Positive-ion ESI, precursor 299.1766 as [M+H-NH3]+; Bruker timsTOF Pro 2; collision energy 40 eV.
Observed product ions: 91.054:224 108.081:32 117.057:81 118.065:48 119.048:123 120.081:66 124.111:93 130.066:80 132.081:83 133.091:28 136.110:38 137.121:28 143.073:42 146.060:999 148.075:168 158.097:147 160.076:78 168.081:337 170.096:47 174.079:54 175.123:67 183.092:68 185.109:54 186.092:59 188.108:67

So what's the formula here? C18H25N3O2. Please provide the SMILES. Cc1cccc(NCC(=O)N(C2CCCC2)C2CC2)c1C(N)=O. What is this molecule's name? 2-({[cyclopentyl(cyclopropyl)carbamoyl]methyl}amino)-6-methylbenzamide.
